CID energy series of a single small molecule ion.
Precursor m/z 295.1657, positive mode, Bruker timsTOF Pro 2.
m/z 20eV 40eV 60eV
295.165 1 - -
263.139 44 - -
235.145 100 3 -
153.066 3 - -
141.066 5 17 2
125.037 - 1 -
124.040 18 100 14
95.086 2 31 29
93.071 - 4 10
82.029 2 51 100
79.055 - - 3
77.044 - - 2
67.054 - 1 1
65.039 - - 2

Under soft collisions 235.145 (C13H19N2O2+) leads; under hard collisions 82.029 (C4H4NO+) leads.
Question: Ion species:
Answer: [M+H]+
Question: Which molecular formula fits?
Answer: C15H22N2O4
Question: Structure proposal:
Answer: C1CCCCC1(CNC(=O)c1c(C)noc1C)C(=O)OC
Question: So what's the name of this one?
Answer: methyl 1-{[(3,5-dimethyl-1,2-oxazol-4-yl)formamido]methyl}cyclohexane-1-carboxylate
